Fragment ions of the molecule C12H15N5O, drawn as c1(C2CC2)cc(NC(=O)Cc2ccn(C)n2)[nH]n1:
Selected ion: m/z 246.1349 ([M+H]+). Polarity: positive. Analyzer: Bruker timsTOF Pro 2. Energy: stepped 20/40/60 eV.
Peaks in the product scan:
DOMINANT, 30-100%: m/z 124.0876 [C6H10N3+] / 95.0610 [C5H7N2+]
INTERMEDIATE, 5-30%: m/z 96.0580 / 123.0559 [C6H7N2O+]
MINOR, 0-5%: m/z 246.1357 [C12H16N5O+] / 228.1251 [C12H14N5+] / 83.0487 / 80.0503 [C5H6N+]
Ion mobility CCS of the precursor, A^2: 159.0
